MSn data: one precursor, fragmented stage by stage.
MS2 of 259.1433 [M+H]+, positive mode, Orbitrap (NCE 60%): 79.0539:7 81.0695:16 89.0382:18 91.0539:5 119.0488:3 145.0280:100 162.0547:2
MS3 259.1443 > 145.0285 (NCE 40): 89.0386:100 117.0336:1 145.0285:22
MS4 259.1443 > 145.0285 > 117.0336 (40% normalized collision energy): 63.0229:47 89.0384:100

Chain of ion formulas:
C15H19N2O2+ -(C6H14N2)-> C9H5O2+ -(CO)-> C8H5O+
{"formula": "C15H18N2O2", "smiles": "NCC1CCCC1NC(=O)c1cc2ccccc2o1"}
